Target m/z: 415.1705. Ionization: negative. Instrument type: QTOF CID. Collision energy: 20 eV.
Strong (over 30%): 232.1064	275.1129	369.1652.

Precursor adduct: [M+HCOO]-
Top-ranked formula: C16H21F3N6O
Anyone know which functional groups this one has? urea, imidazole, pyrazole, trifluoromethyl
Best-matching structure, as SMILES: Cc1n[nH]cc1CNC(=O)N(C)CC1CCc2nc(C(F)(F)F)cn2C1
